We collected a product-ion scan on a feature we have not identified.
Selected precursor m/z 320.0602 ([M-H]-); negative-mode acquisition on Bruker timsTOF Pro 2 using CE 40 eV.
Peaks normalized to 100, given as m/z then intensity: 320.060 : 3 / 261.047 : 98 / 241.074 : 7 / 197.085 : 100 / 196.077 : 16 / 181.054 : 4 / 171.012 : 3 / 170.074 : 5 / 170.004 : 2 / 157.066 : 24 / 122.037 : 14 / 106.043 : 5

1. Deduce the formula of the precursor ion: C15H14NO5S-
2. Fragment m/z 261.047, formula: C13H11NO3S-
3. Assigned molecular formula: C15H15NO5S
4. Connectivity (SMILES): COc1ccc(S(=O)(=O)Nc2ccc(C(=O)O)cc2)cc1C
